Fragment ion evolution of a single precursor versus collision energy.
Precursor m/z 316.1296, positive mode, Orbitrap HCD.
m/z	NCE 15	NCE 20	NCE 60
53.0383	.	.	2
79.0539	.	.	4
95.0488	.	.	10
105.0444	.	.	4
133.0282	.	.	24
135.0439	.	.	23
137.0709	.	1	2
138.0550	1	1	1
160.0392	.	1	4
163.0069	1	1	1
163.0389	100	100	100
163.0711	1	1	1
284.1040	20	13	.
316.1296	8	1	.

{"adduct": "[M+H]+", "fragments": "284.1040 C15H14N3O3+; 163.0389 C9H7O3+; 135.0439 C8H7O2+; 133.0282 C8H5O2+", "formula": "C16H17N3O4", "smiles": "COC(=O)c1ccccc1C(=O)N1CCCC1c1nc(C)no1"}
